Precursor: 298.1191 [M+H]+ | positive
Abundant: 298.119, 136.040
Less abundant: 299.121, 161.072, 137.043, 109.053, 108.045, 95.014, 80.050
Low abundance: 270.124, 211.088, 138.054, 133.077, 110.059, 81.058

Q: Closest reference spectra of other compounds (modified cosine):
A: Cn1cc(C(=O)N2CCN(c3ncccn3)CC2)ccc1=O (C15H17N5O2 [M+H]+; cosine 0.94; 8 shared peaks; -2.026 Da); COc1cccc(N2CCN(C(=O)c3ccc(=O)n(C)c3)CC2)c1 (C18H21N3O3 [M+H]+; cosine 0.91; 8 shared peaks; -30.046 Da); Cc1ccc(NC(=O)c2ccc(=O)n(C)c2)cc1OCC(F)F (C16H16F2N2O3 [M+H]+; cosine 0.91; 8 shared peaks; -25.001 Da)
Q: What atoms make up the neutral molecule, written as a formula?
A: C16H15N3O3
Q: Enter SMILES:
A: CN1C(=O)CN(C(=O)c2ccc(=O)n(C)c2)c2ccccc21
Q: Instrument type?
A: Bruker timsTOF Pro 2
Q: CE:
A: stepped 20/40/60 eV
Q: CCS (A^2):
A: 172.0
